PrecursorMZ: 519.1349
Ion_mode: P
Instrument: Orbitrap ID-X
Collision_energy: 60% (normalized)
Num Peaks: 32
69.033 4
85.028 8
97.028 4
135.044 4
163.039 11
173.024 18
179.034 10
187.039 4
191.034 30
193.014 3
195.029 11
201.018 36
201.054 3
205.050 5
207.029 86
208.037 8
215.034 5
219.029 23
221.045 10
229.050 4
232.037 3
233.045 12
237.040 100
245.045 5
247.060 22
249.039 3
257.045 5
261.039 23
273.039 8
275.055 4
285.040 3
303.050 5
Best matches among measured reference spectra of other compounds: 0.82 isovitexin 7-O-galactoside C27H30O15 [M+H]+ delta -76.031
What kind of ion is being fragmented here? [M+H]+
Mass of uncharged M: 518.1272
What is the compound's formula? C21H26O15
Interpreted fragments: 261.039 C13H9O6+, 237.040 C11H9O6+, 207.029 C10H7O5+, 201.018 C11H5O4+, 191.034 C10H7O4+
Detected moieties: phenol, alcohol, glycoside, benzene ring
Structure, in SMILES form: C1(O)C(Oc2c(O)c(C3OC(CO)C(O)C(O)C3O)c(O)c3ccc(=O)oc23)OC(CO)C(O)C1O
